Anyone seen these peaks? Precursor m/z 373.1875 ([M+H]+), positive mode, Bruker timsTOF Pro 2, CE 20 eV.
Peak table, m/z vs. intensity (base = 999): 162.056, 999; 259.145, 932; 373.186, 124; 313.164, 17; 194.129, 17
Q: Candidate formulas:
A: C19H24N4O4 (+1.3 ppm), C15H31F2N2O2PS (-2.6 ppm), C18H27F2N2O2P (+6.5 ppm), C16H34Cl2N2OS (+9.0 ppm); 72 CHNOPSFCl formulas within 10 ppm
Q: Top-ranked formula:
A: C19H24N4O4
Q: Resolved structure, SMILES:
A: COCc1nc(C2CCCCCN2C(=O)c2cccc(NC(C)=O)c2)no1
